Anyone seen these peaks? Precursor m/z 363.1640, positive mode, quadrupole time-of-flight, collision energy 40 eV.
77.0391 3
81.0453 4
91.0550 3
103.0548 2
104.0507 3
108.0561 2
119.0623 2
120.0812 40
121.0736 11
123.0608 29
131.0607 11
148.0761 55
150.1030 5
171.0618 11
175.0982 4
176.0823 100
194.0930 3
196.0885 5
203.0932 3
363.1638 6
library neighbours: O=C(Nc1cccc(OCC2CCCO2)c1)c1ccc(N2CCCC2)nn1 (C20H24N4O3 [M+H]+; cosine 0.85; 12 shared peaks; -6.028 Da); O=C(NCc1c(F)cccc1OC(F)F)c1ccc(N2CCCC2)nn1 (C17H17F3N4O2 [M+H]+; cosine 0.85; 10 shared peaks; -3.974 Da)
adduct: [M+H]+
neutral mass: 362.1554
formula: C18H20F2N4O2
smiles: Cc1ccc(OC(F)F)c(CNC(=O)c2ccc(N3CCCC3)nn2)c1
